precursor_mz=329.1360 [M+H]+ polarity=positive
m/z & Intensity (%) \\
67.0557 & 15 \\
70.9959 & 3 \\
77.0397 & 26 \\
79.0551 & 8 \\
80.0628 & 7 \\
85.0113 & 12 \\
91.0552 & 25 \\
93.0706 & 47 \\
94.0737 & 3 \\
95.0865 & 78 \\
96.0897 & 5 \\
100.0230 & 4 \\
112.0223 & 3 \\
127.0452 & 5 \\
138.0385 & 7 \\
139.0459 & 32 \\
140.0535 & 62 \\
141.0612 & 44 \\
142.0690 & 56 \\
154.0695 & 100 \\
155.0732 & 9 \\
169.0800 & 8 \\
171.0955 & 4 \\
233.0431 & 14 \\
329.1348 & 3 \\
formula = C15H24N2O2S2
smiles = s1cc(CCNS(=O)(=O)CC2CC3(CC3)C2)nc1C(C)C
name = N-{2-[2-(propan-2-yl)-1,3-thiazol-4-yl]ethyl}-1-{spiro[2.3]hexan-5-yl}methanesulfonamide
instrument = Bruker timsTOF Pro 2
collision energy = 40 eV
ccs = 178.8
